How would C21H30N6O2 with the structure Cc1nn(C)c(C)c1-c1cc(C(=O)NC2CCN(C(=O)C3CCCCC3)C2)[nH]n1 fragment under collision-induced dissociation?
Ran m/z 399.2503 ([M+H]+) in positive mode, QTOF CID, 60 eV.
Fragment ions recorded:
| m/z | rel. int. | ion |
|---|---|---|
| 77.039 | 19 | C6H5+ |
| 106.066 | 22 | C7H8N+ |
| 131.062 | 41 |  |
| 132.068 | 53 | C8H8N2+ |
| 147.092 | 74 | C9H11N2+ |
| 148.090 | 22 |  |
| 175.088 | 17 | C10H11N2O+ |
| 203.093 | 100 | C10H11N4O+ |
Collision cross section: 208.3
